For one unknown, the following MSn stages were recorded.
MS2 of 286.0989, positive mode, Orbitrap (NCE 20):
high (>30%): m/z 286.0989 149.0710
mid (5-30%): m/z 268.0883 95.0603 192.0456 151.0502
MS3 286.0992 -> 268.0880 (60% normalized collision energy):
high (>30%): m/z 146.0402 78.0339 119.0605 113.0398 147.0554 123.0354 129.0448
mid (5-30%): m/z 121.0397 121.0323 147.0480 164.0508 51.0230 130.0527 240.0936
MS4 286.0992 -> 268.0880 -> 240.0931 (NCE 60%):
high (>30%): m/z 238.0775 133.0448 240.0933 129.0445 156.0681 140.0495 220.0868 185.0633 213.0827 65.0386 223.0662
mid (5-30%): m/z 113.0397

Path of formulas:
C15H13FN3O2+ -(H2O)-> C15H11FN3O+ -(CO)-> C14H11FN3+
- Which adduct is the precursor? [M+H]+
- Molecular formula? C15H12FN3O2
- Candidate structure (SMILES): O=C(Nc1cccnc1)C1CC(c2ccc(F)cc2)=NO1
